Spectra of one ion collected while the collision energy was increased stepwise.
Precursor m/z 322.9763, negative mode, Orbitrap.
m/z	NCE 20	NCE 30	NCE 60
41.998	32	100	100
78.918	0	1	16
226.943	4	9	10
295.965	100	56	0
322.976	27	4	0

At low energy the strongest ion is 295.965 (C8H6BrF3N3O-), but at high energy 41.998 (CNO-) outgrows it.
- Which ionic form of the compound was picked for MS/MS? [M-H]-
- Give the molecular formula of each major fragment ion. 295.965 C8H6BrF3N3O-; 226.943 C5H3BrF3N2-; 78.918 Br-; 41.998 CNO-
- Provide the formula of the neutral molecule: C9H8BrF3N4O
- 2D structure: c1(C(F)(F)F)nn(CC(=O)NCC#N)c(C)c1Br
